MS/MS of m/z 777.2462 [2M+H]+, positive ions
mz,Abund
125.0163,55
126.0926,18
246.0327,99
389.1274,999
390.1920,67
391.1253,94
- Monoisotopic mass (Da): 388.1190
- Which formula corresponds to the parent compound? C20H21ClN2O4
- Top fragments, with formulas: 246.0327 C13H9ClNO2+; 125.0163 C7H6Cl+
- Which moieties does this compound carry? carboxylic acid; amide; benzene ring; pyridine; piperidine; aryl chloride
- Structure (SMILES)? CC1CCC(C(=O)O)CN1C(=O)c1ccc(=O)n(Cc2ccccc2Cl)c1
- Known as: 1-{1-[(2-chlorophenyl)methyl]-6-oxo-1,6-dihydropyridine-3-carbonyl}-6-methylpiperidine-3-carboxylic acid
- Instrument: Bruker timsTOF Pro 2
- CE: 40 eV
- CCS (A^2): 266.3
